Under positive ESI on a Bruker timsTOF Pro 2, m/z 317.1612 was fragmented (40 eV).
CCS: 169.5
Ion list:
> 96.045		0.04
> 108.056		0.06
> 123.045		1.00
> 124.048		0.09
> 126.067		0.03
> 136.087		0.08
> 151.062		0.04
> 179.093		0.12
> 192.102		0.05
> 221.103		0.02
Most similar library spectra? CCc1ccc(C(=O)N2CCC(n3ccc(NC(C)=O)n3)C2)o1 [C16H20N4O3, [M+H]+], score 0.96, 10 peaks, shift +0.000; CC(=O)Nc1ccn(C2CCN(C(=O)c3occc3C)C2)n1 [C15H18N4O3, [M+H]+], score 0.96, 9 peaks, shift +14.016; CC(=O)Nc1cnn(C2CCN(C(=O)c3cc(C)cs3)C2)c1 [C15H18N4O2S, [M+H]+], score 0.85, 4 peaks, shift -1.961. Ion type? [M+H]+. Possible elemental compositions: C16H20N4O3 (+1.2 ppm), C9H26ClN6O2P (-1.3 ppm), C16H28O2S2 (+2.7 ppm), C9H25N4O6P (+8.7 ppm), C13H24N4O3S (-9.5 ppm); 37 CHNOPSFCl formulas within 10 ppm. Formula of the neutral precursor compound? C16H20N4O3. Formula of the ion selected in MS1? C16H21N4O3+. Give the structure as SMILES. CC(=O)Nc1ccn(C2CCN(C(=O)c3cc(C)c(C)o3)C2)n1.
